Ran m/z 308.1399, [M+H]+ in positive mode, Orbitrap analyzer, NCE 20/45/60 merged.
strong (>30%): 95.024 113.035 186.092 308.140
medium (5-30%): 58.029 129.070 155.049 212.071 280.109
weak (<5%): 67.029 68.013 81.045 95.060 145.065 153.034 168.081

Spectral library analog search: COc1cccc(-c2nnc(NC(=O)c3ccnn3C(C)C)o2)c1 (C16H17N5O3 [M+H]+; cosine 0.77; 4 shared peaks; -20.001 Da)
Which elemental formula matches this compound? C18H17N3O2
Assign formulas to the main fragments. 280.109 C16H14N3O2+; 212.071 C13H10NO2+; 186.092 C12H12NO+; 155.049 C11H7O+; 153.034 C11H5O+; 129.070 C10H9+; 95.024 C4H3N2O+; 58.029 C2H4NO+
Give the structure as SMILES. n12cncc1C(O)(c1ccc3cc(C(=O)NC)ccc3c1)CC2
What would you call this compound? Orteronel
